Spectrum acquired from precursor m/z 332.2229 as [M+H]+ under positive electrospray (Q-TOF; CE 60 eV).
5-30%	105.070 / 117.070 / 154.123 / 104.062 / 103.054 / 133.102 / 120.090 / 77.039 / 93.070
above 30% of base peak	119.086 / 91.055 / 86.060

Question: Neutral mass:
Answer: 331.2147
Question: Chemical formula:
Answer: C20H29NO3
Question: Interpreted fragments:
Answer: 119.086 C9H11+, 117.070 C9H9+, 105.070 C8H9+, 91.055 C7H7+, 86.060 C4H8NO+
Question: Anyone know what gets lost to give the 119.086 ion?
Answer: C11H19NO3
Question: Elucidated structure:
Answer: CCc1ccc(CCC(=O)N2CCOCC2C2CCCC2O)cc1
Question: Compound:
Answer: 3-(4-ethylphenyl)-1-[3-(2-hydroxycyclopentyl)morpholin-4-yl]propan-1-one
